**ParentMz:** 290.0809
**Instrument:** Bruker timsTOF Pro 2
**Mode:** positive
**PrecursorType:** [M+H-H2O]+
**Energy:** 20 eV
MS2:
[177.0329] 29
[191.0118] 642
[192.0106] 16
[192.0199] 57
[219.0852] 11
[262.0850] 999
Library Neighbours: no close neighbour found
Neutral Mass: 307.0832
Formula: C13H13F4NO3
Fragments: 262.0850 C12H12F4NO+, 192.0199 C8H4F4O+, 191.0118 C8H3F4O+
Name: (2S)-2-{[2-fluoro-3-(trifluoromethyl)phenyl]formamido}-3-methylbutanoic acid
Smiles: CC(C)C(NC(=O)c1cccc(C(F)(F)F)c1F)C(=O)O
